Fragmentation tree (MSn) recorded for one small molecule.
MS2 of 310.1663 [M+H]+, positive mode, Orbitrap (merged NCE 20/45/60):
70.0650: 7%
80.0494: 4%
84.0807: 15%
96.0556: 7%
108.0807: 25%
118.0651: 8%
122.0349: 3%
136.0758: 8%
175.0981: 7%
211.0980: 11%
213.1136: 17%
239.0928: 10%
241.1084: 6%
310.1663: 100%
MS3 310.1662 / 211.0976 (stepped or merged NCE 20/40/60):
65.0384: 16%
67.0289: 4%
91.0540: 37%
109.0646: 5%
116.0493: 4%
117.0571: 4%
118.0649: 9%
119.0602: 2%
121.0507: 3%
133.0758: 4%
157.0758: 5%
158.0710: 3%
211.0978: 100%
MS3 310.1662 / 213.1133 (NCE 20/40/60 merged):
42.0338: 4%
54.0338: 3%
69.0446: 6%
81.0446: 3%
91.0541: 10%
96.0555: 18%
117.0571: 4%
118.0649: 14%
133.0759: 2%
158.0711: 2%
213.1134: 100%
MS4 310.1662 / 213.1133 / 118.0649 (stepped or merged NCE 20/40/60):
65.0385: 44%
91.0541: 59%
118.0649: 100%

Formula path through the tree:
C17H20N5O+, minus C5H9NO gives C12H11N4+
C17H20N5O+, minus C5H7NO gives C12H13N4+
{"formula": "C17H19N5O", "name": "2-(3-METHYLPHENYL)-5-[(PYRROLIDIN-1-YL)METHYL]-4H,7H-[1,2,4]TRIAZOLO[1,5-A]PYRIMIDIN-7-ONE", "smiles": "Cc1cccc(-c2nc3nc(CN4CCCC4)cc(=O)n3[nH]2)c1"}
